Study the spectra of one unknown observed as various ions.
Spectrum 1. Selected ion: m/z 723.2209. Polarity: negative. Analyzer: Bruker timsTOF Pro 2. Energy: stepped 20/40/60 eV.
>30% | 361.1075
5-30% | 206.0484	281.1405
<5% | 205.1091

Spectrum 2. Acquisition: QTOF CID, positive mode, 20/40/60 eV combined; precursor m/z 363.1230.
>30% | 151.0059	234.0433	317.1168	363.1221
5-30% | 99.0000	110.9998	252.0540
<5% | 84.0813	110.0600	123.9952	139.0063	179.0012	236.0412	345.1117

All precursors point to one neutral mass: 362.1141 from 723.2209 as [2M-H]-; 362.1157 from 363.1230 as [M+H]+.
1. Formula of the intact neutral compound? C17H19ClN4O3
2. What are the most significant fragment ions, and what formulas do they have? from the [M+H]+ precursor, 317.1168 C16H18ClN4O+; 234.0433 C11H9ClN3O+; 110.9998 C6H4Cl+; 84.0813 C5H10N+
3. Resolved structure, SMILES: CCc1nc(C(=O)N2CCCCC2C(=O)O)nn1-c1ccccc1Cl
